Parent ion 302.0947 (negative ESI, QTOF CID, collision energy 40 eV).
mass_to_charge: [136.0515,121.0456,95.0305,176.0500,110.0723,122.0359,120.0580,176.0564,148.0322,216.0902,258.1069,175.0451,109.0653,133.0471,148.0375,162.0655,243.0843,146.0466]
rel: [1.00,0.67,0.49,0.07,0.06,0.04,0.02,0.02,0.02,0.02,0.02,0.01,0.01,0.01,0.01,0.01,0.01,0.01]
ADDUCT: [M-H]-
NEUTRAL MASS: 303.1019
PRECURSOR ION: C15H13FN3O3-
FRAGMENTS: 136.0515 C6H6N3O-, 121.0456 C8H6F-, 95.0305 C6H4F-
FORMULA: C15H14FN3O3
RDBE: 10
GROUPS: lactone; amide; benzene ring; pyrazole; aryl fluoride
SMILES: Cc1n[nH]c(C)c1NC(=O)C1Cc2ccc(F)cc2C(=O)O1
